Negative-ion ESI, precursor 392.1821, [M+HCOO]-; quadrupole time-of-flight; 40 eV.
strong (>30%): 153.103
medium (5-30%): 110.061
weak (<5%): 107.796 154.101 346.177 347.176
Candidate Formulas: C9H24F3N9S (+3.3 ppm), C11H25N9O2S (-3.7 ppm), C16H24F3N3O2 (+5.3 ppm); 36 CHNOPSFCl formulas within 10 ppm
Formula: C16H24F3N3O2
Precursor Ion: C17H25F3N3O4-
Smiles: NC(=O)C12CCCC1CN(C(=O)NC(C1CCCC1)C(F)(F)F)C2
